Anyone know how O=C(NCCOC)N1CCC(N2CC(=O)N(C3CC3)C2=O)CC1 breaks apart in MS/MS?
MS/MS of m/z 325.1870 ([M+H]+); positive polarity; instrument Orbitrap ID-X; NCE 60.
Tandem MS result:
42.034	27
55.054	24
56.049	39
67.054	92
68.049	58
84.081	90
99.055	15
111.055	24
139.086	23
141.066	19
179.082	100
222.088	17
